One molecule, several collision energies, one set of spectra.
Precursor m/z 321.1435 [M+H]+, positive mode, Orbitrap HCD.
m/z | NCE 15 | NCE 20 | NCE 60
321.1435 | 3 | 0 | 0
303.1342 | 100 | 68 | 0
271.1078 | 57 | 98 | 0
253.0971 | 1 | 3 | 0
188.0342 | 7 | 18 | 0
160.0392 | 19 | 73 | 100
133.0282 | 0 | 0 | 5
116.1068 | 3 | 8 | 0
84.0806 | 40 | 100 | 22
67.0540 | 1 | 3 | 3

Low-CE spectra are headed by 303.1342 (C16H19N2O4+); high-CE spectra are headed by 160.0392 (C9H6NO2+).
1. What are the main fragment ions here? 303.1342 C16H19N2O4+; 271.1078 C15H15N2O3+; 188.0342 C10H6NO3+; 160.0392 C9H6NO2+; 84.0806 C5H10N+
2. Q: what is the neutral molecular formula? C16H20N2O5
3. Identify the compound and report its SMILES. C1(=O)c2ccccc2C(=O)N1CC(=O)NCC(C)(O)CCOC
